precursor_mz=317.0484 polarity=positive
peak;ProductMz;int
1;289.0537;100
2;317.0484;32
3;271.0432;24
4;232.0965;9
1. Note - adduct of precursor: [M+H]+
2. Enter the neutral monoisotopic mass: 316.0415
3. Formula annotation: C16H10ClFN2O2
4. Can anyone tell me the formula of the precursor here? C16H11ClFN2O2+
5. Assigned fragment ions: 289.0537 C15H11ClFN2O+, 271.0432 C15H9ClFN2+
6. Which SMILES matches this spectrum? O=C(O)c1cc(Nc2ccc(F)cc2)c2cccc(Cl)c2n1
7. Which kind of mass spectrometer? Orbitrap ID-X
8. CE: NCE 30%
